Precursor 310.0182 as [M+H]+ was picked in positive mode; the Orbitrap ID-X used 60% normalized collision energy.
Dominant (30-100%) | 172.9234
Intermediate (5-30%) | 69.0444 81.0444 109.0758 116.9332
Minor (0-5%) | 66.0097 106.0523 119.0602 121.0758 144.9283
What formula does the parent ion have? C12H13BrN3O2+. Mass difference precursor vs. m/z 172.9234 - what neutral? C7H11N3. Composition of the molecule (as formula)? C12H12BrN3O2. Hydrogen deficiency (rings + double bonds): 8. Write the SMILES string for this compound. O=C(c1ccc(Br)o1)N1CC(Cn2ccnc2)C1.
